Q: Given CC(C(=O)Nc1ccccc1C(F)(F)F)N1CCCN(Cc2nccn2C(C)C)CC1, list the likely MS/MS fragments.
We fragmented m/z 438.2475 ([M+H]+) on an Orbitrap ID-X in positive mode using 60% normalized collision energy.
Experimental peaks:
81.0444, 1.00; 112.0991, 0.58; 123.0913, 0.38; 70.0648, 0.28; 84.0805, 0.15; 58.0649, 0.13; 96.0804, 0.13; 82.0648, 0.13; 86.0597, 0.08; 139.1226, 0.08; 72.0441, 0.05; 188.0680, 0.04; 72.0805, 0.04; 44.0494, 0.04; 54.0337, 0.04; 42.0337, 0.04
